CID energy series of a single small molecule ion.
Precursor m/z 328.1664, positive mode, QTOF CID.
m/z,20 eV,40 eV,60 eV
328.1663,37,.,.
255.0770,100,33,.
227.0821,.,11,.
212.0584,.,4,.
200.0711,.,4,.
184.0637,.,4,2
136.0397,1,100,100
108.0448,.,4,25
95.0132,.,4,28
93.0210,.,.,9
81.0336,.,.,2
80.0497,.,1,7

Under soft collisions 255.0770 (C14H11N2O3+) leads; under hard collisions 136.0397 (C7H6NO2+) leads.
Adduct	[M+H]+
Formula	C18H21N3O3
Name	N-[3-(diethylcarbamoyl)phenyl]-6-methoxypyridine-3-carboxamide
Smiles	c1(OC)ccc(C(=O)Nc2cccc(C(=O)N(CC)CC)c2)cn1
